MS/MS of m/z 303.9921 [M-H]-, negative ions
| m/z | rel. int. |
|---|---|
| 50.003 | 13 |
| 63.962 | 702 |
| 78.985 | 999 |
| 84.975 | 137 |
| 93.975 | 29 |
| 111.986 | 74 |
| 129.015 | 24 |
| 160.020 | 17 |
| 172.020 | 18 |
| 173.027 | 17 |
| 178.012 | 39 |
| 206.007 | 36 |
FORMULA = C11H9F2NO3S2
FRAGMENTS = 178.012 C9H5FNS-, 78.985 CH3O2S-, 63.962 O2S-
GROUPS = sulfonamide; benzene ring; thiophene; aryl fluoride
SMILES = CS(=O)(=O)Nc1sccc1Oc1ccc(F)cc1F
INSTRUMENT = Orbitrap ID-X
COLLISION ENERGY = NCE 60%
